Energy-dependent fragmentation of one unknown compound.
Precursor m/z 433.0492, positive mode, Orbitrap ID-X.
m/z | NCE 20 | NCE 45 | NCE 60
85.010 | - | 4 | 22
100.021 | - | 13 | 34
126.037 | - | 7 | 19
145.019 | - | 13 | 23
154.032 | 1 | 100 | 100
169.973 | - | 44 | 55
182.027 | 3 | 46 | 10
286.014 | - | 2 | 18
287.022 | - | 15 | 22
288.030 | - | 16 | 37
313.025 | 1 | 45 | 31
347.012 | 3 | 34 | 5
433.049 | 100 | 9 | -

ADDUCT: [M+H]+
FRAGMENTS: 347.012 C16H9F2N2OS2+, 313.025 C13H8F3N2O2S+, 169.973 C6H4NOS2+, 85.010 C4H5S+
FORMULA: C17H15F3N2O4S2
SMILES: COC(=O)C(C)Sc1nc2c(c(=O)n1-c1ccc(OC(F)(F)F)cc1)SCC2
